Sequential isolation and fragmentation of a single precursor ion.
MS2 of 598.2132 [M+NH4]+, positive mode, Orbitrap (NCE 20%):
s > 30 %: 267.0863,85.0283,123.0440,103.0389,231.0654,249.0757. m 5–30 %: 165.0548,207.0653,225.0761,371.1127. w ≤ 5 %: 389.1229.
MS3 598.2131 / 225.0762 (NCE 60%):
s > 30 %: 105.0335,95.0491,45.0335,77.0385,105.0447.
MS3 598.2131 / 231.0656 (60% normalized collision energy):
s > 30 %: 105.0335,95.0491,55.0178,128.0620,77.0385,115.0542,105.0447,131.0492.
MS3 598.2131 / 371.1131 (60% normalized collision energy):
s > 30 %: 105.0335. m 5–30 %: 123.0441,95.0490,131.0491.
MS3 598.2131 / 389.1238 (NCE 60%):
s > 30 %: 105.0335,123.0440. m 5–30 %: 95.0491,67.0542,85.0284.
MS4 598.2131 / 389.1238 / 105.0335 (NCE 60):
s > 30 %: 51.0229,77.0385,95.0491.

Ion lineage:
C27H36NO14+, minus C16H23NO9 gives C11H13O5+
C27H36NO14+, minus C14H25NO10 gives C13H11O4+
C27H36NO14+, minus C7H17NO7 gives C20H19O7+
C27H36NO14+, minus C7H15NO6 gives C20H21O8+, minus C13H16O7 gives C7H5O+
Proposed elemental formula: C27H32O14
What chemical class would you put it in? Organooxygen compounds / Carbohydrates and carbohydrate conjugates
Suggested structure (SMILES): O=C(OCC1OC(Oc2ccc(O)cc2COC(=O)C2(O)C(O)CCC(O)C2O)C(O)C(O)C1O)c1ccccc1
